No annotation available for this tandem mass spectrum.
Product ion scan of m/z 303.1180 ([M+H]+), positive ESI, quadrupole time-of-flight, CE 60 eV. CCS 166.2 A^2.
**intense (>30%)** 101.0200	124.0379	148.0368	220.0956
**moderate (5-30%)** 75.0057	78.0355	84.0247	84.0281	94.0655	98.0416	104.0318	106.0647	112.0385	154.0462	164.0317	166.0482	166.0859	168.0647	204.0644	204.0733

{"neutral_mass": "302.1103", "precursor_ion": "C11H14F3N6O+", "fragments": "168.0647 C6H9F3NO+; 166.0482 C6H7F3NO+; 164.0317 C6H5F3NO+; 148.0368 C6H5F3N+; 124.0379 C4H5F3N+; 112.0385 C3H5F3N+; 101.0200 C5H3F2+; 75.0057 C3HF2+", "formula": "C11H13F3N6O", "rdbe": "7", "groups": "aniline nitrogen, morpholine, trifluoromethyl", "smiles": "CC1(C)CN(c2ccc3nnnn3n2)CC(C(F)(F)F)O1", "name": "2,2-dimethyl-4-{[1,2,3,4]tetrazolo[1,5-b]pyridazin-6-yl}-6-(trifluoromethyl)morpholine"}
